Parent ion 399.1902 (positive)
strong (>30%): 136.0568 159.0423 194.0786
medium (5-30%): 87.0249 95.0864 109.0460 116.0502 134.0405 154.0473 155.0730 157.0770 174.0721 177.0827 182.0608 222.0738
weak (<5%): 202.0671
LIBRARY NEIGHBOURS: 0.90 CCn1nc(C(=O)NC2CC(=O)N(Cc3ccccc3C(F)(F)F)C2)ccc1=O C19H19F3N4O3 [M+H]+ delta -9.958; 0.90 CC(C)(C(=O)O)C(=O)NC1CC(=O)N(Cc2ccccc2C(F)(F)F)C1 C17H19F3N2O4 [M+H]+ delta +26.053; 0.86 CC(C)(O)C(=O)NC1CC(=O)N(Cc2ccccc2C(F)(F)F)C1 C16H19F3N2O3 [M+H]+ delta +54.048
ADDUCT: [M+H]+
FORMULA: C20H25F3N2O3
FRAGMENTS: 159.0423 C8H6F3+; 134.0405 C8H5FN+; 95.0864 C7H11+
GROUPS: amide, lactam, benzene ring, trifluoromethyl
SMILES: CCC1(C(=O)NC2CC(=O)N(Cc3ccccc3C(F)(F)F)C2)CCOCC1
INSTRUMENT: Bruker timsTOF Pro 2
COLLISION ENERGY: 60 eV
CCS: 187.6
